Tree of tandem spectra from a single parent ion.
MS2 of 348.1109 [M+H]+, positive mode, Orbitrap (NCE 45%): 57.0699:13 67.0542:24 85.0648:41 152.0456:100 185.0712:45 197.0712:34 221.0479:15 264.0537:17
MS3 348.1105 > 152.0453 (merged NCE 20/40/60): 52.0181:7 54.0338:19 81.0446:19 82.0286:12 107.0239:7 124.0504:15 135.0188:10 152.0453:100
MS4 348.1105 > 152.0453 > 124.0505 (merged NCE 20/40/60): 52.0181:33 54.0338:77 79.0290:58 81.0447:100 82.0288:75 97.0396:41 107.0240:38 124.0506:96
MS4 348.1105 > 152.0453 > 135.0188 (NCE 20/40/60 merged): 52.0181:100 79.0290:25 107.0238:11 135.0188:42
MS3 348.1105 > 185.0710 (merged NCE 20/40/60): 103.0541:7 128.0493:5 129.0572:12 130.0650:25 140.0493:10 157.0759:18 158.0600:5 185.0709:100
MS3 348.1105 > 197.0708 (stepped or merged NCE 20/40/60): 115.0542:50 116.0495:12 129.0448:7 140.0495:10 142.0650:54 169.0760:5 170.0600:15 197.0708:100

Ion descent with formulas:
C17H19ClN3O3+ -(C11H13ClO)-> C6H6N3O2+ -(CO)-> C5H6N3O+
C17H19ClN3O3+ -(C11H13ClO)-> C6H6N3O2+ -(H3N)-> C6H3N2O2+
C17H19ClN3O3+ -(C6H10ClNO2)-> C11H9N2O+
C17H19ClN3O3+ -(C5H10ClNO2)-> C12H9N2O+
1. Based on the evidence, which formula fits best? C17H18ClN3O3
2. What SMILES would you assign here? C(C1CCCO1)N1CC2=C(C1=O)C(c1ccccc1Cl)NC(=O)N2
